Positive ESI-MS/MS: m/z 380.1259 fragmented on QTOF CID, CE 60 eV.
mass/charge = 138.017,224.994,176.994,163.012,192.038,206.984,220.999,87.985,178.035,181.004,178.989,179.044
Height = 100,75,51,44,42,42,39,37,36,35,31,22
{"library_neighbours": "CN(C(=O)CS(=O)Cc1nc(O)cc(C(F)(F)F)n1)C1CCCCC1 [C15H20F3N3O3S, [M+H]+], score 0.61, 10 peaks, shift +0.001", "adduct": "[M+H]+", "formula": "C15H20F3N3O3S", "precursor_ion": "C15H21F3N3O3S+", "fragments": "224.994 C6H4F3N2O2S+; 206.984 C6H2F3N2OS+; 163.012 C5H2F3N2O+", "smiles": "CC1CCC(NC(=O)CS(=O)Cc2nc(O)cc(C(F)(F)F)n2)CC1"}
